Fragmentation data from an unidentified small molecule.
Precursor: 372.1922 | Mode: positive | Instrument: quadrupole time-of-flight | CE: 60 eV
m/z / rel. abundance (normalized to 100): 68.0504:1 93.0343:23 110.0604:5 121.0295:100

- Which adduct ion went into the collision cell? [M+H]+
- Composition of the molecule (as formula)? C20H25N3O4
- Exam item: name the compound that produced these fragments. N-(1-{4-[(3,5-dimethyl-1,2-oxazol-4-yl)methoxy]benzoyl}piperidin-4-yl)acetamide
- Compound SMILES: CC(=O)NC1CCN(C(=O)c2ccc(OCc3c(C)noc3C)cc2)CC1
